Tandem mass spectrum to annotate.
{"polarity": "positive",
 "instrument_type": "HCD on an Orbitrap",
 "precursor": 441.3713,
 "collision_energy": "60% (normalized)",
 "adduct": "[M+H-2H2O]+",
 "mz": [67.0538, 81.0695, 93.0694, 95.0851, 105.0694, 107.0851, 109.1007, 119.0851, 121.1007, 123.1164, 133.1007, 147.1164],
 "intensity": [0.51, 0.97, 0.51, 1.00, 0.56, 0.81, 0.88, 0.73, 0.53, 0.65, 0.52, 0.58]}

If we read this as [M+H-2H2O]+, the neutral should be 441.3713 + 35.0139 = 476.3852 Da.
Candidate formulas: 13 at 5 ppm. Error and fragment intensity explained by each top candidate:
C23H49FN6O3 +0.3 ppm, 100%
C24H53N4O3P -0.8 ppm, 100%
C28H51F3O2 +2.2 ppm, 100%
C26H48N6O2 +2.7 ppm, 100%
C30H52O4 -3.0 ppm, 100%
Fragment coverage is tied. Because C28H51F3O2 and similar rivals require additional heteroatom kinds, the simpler C30H52O4 is chosen (-3.0 ppm; RDBE 5).
Annotated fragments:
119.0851 C9H11+, loss of C21H38O2
109.1007 C8H13+, loss of C22H36O2
107.0851 C8H11+, loss of C22H38O2
95.0851 C7H11+, loss of C23H38O2
81.0695 C6H9+, loss of C24H40O2
Annotation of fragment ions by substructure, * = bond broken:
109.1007 *C(*)(C)CCC=C(C)C
107.0851 *C(*)(C)CCC=C(C)C
81.0695 *CCC=C(C)C
Identity: Protopanaxatriol, C30H52O4, structure C12(C)CCC(O)C(C)(C)C1C(O)CC1(C)C2CC(O)C2C(C(C)(O)CCC=C(C)C)CCC21C.
Where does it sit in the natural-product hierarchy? Terpenoids; Triterpenoids
